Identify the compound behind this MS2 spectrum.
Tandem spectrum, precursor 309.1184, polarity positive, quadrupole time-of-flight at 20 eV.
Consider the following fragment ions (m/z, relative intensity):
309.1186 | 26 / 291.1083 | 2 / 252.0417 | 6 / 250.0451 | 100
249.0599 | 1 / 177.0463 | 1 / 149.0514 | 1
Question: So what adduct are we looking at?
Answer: [M+H]+
Question: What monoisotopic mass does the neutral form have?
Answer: 308.1107
Question: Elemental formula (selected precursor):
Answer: C14H18FN4OS+
Question: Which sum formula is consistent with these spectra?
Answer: C14H17FN4OS
Question: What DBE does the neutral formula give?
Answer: 8
Question: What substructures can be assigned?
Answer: amide, thioether, benzene ring, aryl fluoride
Question: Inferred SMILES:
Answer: CCCNC(=O)CSc1nnc(-c2ccccc2F)n1C
